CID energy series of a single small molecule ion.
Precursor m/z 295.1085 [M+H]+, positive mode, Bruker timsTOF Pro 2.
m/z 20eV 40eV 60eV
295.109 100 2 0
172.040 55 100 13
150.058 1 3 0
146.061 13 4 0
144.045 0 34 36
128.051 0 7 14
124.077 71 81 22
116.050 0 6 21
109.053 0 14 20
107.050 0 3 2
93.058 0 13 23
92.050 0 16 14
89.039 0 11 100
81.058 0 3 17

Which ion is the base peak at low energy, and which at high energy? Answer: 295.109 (C17H15N2O3+) and 89.039 (C7H5+), respectively.
FRAGMENTS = 172.040 C10H6NO2+; 146.061 C9H8NO+; 144.045 C9H6NO+; 128.051 C9H6N+; 124.077 C7H10NO+; 116.050 C8H6N+; 109.053 C6H7NO+; 93.058 C6H7N+
FORMULA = C17H14N2O3
SMILES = COc1cccc(NC(=O)c2c[nH]c(=O)c3ccccc23)c1
